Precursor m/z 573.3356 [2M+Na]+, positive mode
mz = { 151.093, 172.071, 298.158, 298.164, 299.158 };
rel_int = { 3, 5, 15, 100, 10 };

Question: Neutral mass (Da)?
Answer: 275.1746
Question: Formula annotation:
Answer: C14H21N5O
Question: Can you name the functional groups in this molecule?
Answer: amide, pyrazole
Question: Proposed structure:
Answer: CCc1nn(C)c2[nH]nc(NC(=O)C3CCCCC3)c12
Question: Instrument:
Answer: Bruker timsTOF Pro 2
Question: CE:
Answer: 40 eV
